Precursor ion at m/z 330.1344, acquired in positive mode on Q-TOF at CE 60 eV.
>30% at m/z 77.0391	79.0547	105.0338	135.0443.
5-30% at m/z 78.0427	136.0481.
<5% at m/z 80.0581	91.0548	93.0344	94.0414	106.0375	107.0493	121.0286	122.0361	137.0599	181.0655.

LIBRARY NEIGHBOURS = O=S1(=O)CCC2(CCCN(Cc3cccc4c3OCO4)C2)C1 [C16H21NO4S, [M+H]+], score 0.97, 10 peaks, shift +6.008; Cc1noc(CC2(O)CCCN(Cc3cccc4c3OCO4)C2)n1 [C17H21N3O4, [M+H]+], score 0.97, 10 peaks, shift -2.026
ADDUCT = [M+H]+
FORMULA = C18H19NO5
DIAGNOSTIC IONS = 77.0391 = phenyl
SMILES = CN(Cc1cccc2c1OCO2)C(C(=O)OC)c1cccc(O)c1
NAME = methyl 2-{[(1,3-dioxaindan-4-yl)methyl](methyl)amino}-2-(3-hydroxyphenyl)acetate
